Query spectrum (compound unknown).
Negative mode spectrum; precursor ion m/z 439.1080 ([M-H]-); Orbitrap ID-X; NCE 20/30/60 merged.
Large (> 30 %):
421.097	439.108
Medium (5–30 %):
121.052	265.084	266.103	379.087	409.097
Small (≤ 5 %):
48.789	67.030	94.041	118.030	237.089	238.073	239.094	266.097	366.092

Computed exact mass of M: 440.1164
Deduce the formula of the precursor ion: C21H17ClFN6O2-
Can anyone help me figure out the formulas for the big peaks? 421.097 C21H15ClFN6O-, 409.097 C20H15ClFN6O-, 265.084 C13H9N6O-
Write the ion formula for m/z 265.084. C13H9N6O-
Loss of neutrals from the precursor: H2O (water) to 421.097; CH2O (formaldehyde) to 409.097
Formula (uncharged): C21H18ClFN6O2
Calculate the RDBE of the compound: 15
What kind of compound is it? Organoheterocyclic compounds > Diazines > Pyrimidines and pyrimidine derivatives
Groups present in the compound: alcohol; aniline nitrogen; benzene ring; pyridine; pyrazole; pyrimidine; aryl fluoride
Name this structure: Ravoxertinib
Structure, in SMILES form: Cn1nccc1Nc1nccc(-c2ccn(C(CO)c3ccc(Cl)c(F)c3)c(=O)c2)n1
